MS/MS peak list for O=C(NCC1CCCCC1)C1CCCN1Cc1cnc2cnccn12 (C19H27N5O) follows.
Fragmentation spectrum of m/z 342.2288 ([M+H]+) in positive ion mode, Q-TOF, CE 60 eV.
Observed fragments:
70.067 3
79.030 6
97.103 2
105.046 3
106.043 4
120.057 6
126.129 6
132.057 100
